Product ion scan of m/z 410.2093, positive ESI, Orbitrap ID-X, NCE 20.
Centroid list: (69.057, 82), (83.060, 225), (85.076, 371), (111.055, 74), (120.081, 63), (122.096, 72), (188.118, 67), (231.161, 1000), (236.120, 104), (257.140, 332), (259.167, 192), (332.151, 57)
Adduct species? [M+H]+. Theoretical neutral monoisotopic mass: 409.2026. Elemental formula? C21H24FN7O. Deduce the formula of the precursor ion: C21H25FN7O+. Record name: 4-[1-(3-ETHYLPHENYL)-1H-1,2,3,4-TETRAZOL-5-YL]-N-(3-FLUORO-4-METHYLPHENYL)PIPERAZINE-1-CARBOXAMIDE. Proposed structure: CCc1cccc(-n2nnnc2N2CCN(C(=O)Nc3ccc(C)c(F)c3)CC2)c1.
